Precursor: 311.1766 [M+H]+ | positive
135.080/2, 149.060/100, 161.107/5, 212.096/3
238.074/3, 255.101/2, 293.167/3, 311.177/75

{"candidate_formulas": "C13H28Cl2N4 (+0.7 ppm), C12H22N8S (+1.6 ppm), C11H24ClFN6O (+2.9 ppm), C19H22N2O2 (+3.9 ppm); 12 CHNOPSFCl formulas within 5 ppm", "formula": "C19H22N2O2", "fragments": "161.107 C10H13N2+, 149.060 C9H9O2+", "groups": "amide, aniline nitrogen, benzene ring, pyrrolidine", "smiles": "C(=O)(Nc1ccccc1N1CCCC1)c1ccc(OCC)cc1", "instrument": "Orbitrap ID-X", "collision_energy": "NCE 20"}
